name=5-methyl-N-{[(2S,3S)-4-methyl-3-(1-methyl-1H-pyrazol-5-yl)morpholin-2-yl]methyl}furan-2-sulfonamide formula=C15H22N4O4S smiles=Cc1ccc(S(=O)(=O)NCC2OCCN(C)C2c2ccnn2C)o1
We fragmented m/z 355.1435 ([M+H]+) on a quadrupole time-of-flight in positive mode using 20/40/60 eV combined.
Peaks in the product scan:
355.144   71.4, 324.102   7.5, 298.086   52.6, 273.096   16.0, 259.075   19.2, 216.044   18.7, 194.129   9.4, 182.129   58.3, 144.996   30.2, 137.072   5.5, 125.071   100.0, 123.056   10.7, 112.076   32.0, 109.077   7.6, 100.076   5.6, 97.029   19.7, 96.069   8.5, 95.061   10.7, 86.061   17.8, 83.061   5.9
